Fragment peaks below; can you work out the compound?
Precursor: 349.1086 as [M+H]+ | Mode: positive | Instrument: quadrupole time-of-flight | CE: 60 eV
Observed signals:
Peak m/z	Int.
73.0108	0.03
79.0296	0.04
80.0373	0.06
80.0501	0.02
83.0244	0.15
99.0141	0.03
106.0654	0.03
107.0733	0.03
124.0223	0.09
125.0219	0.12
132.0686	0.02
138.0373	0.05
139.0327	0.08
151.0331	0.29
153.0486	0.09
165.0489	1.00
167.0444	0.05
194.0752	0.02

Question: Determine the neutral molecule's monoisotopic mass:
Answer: 348.1005
Question: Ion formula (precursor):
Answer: C14H17N6O3S+
Question: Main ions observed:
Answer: 165.0489 C8H9N2S+, 153.0486 C7H9N2S+, 151.0331 C7H7N2S+, 139.0327 C6H7N2S+, 80.0373 C4H4N2+
Question: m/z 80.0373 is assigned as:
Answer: C4H4N2+
Question: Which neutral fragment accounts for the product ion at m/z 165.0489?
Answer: C6H8N4O3
Question: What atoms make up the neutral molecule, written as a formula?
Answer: C14H16N6O3S
Question: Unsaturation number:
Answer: 10
Question: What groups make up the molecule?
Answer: amide, nitro, imidazole, pyrazole, thiazole
Question: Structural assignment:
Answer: c12nc(C)c(CN(C)C(=O)c3c([N+](=O)[O-])cnn3C)n1cc(C)s2
